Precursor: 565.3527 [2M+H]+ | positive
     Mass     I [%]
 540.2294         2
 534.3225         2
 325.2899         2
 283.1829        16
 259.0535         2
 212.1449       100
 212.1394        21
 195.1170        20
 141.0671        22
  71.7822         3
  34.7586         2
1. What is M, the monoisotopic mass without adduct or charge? 282.1732
2. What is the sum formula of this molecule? C18H22N2O
3. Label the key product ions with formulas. 283.1829 C18H23N2O+; 212.1449 C15H18N+; 195.1170 C15H15+
4. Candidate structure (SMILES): CC(N)C(=O)N1CCCC1Cc1ccc2ccccc2c1
5. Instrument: Bruker timsTOF Pro 2
6. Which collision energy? 60 eV
7. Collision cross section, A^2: 226.6
